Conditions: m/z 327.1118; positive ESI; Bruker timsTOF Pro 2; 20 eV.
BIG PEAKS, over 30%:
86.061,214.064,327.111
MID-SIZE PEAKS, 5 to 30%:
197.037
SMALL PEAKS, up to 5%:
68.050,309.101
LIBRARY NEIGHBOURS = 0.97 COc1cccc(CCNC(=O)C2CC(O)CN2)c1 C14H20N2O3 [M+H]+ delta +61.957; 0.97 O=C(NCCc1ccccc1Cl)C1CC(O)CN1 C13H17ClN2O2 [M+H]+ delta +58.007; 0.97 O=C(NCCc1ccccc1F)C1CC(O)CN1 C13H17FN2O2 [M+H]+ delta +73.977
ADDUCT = [M+H]+
CANDIDATE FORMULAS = C15H19ClN2O4 (+3.6 ppm), C17H10N8 (+5.2 ppm), C18H15FN2O3 (-6.6 ppm); 66 CHNOPSFCl formulas within 10 ppm
FORMULA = C15H19ClN2O4
NAME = N-[2-(8-chloro-2,3-dihydro-1,4-benzodioxin-6-yl)ethyl]-4-hydroxypyrrolidine-2-carboxamide
SMILES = O=C(NCCc1cc(Cl)c2c(c1)OCCO2)C1CC(O)CN1
